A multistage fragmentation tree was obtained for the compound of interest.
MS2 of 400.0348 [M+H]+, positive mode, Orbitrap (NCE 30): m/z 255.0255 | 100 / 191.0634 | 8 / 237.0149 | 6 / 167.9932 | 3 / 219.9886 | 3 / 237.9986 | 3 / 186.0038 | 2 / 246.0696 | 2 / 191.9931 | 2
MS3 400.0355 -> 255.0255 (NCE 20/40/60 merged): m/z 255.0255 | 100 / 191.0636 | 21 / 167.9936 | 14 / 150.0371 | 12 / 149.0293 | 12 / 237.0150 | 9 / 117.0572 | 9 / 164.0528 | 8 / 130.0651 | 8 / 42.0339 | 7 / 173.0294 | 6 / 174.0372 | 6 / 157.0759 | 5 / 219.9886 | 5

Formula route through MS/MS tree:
C16H16ClFN3O2S2+ -(C6H5ClFN)-> C10H11N2O2S2+
formula	C16H15ClFN3O2S2
smiles	Cc1cc(-c2c(C)sc(C)c2S(=O)(=O)Nc2ccc(F)c(Cl)c2)n[nH]1
